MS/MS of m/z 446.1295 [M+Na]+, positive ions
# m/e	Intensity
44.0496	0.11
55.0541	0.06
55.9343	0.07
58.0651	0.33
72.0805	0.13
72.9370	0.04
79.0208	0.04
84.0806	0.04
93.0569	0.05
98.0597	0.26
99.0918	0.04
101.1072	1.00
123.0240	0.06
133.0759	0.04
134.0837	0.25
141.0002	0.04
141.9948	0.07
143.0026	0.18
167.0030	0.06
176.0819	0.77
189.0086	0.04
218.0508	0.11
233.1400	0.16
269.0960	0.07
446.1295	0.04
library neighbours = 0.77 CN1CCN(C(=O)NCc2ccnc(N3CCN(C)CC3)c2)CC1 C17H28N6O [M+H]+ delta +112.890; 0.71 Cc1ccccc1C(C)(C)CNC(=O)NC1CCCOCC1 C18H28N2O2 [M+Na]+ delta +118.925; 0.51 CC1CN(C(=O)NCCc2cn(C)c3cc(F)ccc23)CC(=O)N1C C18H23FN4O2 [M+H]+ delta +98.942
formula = C23H22FN3O2S
smiles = O=C(c1ccc(F)cc1)N1CCCN(C(=O)c2csc(Cc3ccccc3)n2)CC1
instrument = Orbitrap ID-X, MSn scans merged into one pseudo-MS2
collision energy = merged NCE 20/40/45/60
